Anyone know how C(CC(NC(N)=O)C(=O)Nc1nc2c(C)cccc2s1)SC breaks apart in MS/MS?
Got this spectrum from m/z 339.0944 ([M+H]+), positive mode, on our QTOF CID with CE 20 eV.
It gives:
mz = np.array([104.0531, 147.0587, 165.0485, 167.0444, 175.0537, 191.0273, 296.0889, 298.0849, 322.0679, 339.0945])
intensity = np.array([15, 11, 100, 5, 5, 4, 28, 4, 11, 4])
